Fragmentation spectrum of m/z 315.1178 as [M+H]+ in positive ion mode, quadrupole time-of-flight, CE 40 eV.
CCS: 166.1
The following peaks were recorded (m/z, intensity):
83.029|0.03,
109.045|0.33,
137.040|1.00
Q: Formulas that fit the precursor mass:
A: C14H19FN2O3S (+1.5 ppm), C13H22Cl2F2N2 (-7.3 ppm), C22H18S (-7.6 ppm); 50 CHNOPSFCl formulas within 10 ppm
Q: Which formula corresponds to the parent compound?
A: C14H19FN2O3S
Q: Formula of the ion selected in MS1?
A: C14H20FN2O3S+
Q: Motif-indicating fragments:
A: 109.045 = fluorobenzyl
Q: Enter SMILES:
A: Cc1cc(C(=O)N2CCN(S(C)(=O)=O)C(C)C2)ccc1F
